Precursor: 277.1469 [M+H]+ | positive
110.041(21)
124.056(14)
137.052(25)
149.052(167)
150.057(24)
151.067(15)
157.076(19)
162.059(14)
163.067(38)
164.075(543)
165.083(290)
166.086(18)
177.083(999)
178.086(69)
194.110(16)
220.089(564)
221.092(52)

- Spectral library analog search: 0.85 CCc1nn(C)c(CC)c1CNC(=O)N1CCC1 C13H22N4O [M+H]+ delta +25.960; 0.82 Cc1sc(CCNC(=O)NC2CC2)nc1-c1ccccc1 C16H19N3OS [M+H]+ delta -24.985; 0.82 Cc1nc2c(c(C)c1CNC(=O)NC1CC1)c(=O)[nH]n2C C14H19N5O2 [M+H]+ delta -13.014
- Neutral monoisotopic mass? 276.1386
- Which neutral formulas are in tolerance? C13H24O4S (+0.3 ppm), C13H22ClFN2O (-3.1 ppm), C14H17FN4O (+3.6 ppm), C17H16N4 (+7.7 ppm); 16 CHNOPSFCl formulas within 10 ppm
- Formula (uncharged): C14H17FN4O
- Canonical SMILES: Cn1c(CCNC(=O)NC2CC2)nc2c(F)cccc21
- Instrument: Bruker timsTOF Pro 2
- Energy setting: 40 eV
